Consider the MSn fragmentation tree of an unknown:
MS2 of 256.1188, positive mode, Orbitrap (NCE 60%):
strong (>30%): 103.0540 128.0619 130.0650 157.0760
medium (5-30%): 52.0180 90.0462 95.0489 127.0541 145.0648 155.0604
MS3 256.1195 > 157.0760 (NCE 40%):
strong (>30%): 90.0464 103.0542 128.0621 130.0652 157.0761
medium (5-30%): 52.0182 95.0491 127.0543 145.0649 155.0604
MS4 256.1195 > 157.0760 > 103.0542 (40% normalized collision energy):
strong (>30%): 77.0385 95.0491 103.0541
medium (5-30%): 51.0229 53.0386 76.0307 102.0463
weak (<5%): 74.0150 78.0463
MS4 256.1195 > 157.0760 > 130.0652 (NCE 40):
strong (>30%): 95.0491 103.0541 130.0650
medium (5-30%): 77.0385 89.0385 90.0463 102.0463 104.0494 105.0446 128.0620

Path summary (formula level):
C13H14N5O+ -(C3H5N3O)-> C10H9N2+ -(C2H2N2)-> C8H7+
C13H14N5O+ -(C3H5N3O)-> C10H9N2+ -(CHN)-> C9H8N+
{"adduct": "[M+H]+", "formula": "C13H13N5O", "smiles": "OCc1cn(Cc2ccc(-n3cccn3)cc2)nn1"}
